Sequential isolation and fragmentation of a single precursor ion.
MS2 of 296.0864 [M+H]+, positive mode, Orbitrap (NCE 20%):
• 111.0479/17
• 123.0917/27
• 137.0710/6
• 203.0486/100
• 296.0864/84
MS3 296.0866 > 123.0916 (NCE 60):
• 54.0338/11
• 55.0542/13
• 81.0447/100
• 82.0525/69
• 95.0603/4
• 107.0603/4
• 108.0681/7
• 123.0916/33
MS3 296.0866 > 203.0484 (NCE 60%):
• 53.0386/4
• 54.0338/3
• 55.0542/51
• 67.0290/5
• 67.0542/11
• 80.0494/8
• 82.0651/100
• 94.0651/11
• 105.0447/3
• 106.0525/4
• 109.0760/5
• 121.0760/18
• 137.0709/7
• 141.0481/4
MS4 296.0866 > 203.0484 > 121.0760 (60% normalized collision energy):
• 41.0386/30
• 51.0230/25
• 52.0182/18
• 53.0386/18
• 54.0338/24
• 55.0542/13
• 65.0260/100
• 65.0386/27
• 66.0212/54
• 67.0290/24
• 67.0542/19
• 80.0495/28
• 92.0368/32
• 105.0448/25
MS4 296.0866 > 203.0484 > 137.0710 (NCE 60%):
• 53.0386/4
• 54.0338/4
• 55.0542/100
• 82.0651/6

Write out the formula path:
C13H15FN3O2S+ -(C6H4FNO2S)-> C7H11N2+
Question: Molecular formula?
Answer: C13H14FN3O2S
Question: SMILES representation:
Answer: O=S(=O)(Nc1ccc(F)cc1)c1cn2c(n1)CCCC2
